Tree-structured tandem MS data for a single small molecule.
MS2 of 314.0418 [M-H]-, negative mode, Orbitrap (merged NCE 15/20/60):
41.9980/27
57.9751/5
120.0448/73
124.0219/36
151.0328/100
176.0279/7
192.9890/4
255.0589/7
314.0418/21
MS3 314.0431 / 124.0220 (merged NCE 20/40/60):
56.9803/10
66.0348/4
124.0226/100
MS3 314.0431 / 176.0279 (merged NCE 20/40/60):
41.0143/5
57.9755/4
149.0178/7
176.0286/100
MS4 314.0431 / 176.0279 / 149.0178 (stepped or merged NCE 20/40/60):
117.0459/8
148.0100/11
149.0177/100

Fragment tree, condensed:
C15H12N3OS2-, minus C9H6N2OS gives C6H6NS-
FORMULA: C15H13N3OS2
NAME: N-benzoyl-N'-(3-cyano-4,5-dimethyl-2-thienyl)thiourea
SMILES: Cc1sc(NC(=S)NC(=O)c2ccccc2)c(C#N)c1C
